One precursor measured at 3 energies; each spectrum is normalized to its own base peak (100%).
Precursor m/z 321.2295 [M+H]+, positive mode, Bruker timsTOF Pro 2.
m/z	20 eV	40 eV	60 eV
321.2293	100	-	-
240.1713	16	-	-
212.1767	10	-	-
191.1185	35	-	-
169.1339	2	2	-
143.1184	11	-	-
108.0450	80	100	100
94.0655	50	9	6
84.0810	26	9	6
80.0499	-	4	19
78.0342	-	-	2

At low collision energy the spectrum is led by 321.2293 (C17H29N4O2+); at high energy, 108.0450 (C6H6NO+) takes over.
{"formula": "C17H28N4O2", "smiles": "CC(C)NC(=O)CN(C)C1CCN(C(=O)c2cccn2C)CC1"}
